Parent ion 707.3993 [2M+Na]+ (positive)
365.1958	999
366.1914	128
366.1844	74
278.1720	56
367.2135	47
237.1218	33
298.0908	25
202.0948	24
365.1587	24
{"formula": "C19H26N4O2", "precursor_ion": "C38H52N8NaO4+", "fragments": "365.1958 C19H26N4NaO2+", "smiles": "COc1cccc2c1CCN(C(=O)NCCc1c(C)nn(C)c1C)C2", "instrument": "Bruker timsTOF Pro 2", "collision_energy": "60 eV", "ccs": "255.0"}
